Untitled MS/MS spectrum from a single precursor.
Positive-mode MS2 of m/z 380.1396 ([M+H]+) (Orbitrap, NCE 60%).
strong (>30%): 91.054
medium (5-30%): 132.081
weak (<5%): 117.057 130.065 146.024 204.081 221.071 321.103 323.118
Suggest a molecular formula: C24H17N3O2. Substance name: Benzomalvin B. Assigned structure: CN1C(=O)c2ccccc2-n2c(nc3ccccc3c2=O)C1=Cc1ccccc1. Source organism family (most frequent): Trichocomaceae.
